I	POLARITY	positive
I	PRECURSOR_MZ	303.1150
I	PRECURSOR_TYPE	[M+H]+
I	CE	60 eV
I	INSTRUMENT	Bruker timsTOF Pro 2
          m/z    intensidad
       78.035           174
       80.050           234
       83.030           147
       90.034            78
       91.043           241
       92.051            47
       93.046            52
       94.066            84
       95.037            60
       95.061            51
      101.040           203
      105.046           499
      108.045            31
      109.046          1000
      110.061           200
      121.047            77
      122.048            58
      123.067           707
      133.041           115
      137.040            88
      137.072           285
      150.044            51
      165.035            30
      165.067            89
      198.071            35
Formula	C16H15FN2O3
Smiles	COc1cc(CNC(=O)C2Cc3cc(F)ccc3O2)ccn1
